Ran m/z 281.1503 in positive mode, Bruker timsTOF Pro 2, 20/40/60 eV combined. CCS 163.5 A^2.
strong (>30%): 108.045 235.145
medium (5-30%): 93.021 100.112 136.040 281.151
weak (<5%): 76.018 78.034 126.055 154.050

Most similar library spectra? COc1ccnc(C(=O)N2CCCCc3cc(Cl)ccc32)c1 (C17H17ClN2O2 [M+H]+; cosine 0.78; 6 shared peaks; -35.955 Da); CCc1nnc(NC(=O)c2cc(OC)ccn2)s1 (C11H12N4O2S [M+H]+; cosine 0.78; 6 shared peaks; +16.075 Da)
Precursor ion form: [M+H]+
MolecularFormula: C14H20N2O4
Moieties: carboxylic acid; amide; methoxy; pyridine
Resolved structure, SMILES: COc1ccnc(C(=O)N(C)C(CC(C)C)C(=O)O)c1
